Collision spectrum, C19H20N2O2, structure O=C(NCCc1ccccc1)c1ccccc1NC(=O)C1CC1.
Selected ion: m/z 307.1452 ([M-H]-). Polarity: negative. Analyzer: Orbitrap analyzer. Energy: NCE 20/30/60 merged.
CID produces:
strong (>30%): 185.071 203.082 307.144
medium (5-30%): 41.998 92.050 117.045 160.076
weak (<5%): 66.034 91.055 135.056 158.060
